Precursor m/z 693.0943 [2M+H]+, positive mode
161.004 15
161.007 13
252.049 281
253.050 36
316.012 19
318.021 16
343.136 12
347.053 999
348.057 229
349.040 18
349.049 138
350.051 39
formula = C16H14N2O3S2
fragments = 252.049 C15H10NOS+
rdbe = 11
smiles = N(C(=O)c1ccc2sccc2c1)c1cccc(S(=O)(=O)NC)c1
instrument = Bruker timsTOF Pro 2
collision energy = 40 eV
ccs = 249.4
